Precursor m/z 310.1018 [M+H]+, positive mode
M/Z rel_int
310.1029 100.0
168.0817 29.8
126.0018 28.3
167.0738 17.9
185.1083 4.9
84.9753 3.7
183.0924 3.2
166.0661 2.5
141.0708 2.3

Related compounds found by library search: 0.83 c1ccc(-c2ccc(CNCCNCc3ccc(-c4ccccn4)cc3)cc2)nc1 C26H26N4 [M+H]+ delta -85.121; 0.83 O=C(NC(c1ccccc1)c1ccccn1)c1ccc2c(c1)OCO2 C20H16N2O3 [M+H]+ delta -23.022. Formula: C17H15N3OS. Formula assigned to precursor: C17H16N3OS+. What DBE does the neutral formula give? 12. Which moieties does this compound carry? amide, benzene ring, pyridine. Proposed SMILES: Cc1nscc1C(=O)NC(c1ccccc1)c1cccnc1. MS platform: Bruker timsTOF Pro 2. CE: stepped 20/40/60 eV. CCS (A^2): 180.1.
